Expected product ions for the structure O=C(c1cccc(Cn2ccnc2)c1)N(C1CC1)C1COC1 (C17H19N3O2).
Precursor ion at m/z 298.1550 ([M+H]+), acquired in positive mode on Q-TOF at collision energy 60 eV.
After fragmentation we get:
77.040 ... 8; 89.040 ... 13
90.047 ... 13; 91.055 ... 100
103.056 ... 12; 115.055 ... 76
116.062 ... 55; 127.055 ... 31
128.063 ... 68; 129.068 ... 36
130.067 ... 20; 131.086 ... 7
141.071 ... 6; 153.070 ... 8
167.074 ... 7; 180.081 ... 10
CCS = 180.2
